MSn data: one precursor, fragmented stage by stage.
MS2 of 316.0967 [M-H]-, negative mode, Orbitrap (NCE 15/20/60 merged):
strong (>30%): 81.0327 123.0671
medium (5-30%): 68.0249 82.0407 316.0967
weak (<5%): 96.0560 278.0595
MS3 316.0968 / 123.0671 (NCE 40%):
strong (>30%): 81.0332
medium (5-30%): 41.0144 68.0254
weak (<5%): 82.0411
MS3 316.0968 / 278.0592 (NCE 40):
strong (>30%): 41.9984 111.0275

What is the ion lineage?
C15H15ClN5O-, minus C10H8ClNO gives C5H7N4-
What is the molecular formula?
C15H16ClN5O
Translate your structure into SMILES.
O=C(NC1CCc2c(Cl)cccc21)N1CCn2cnnc2C1
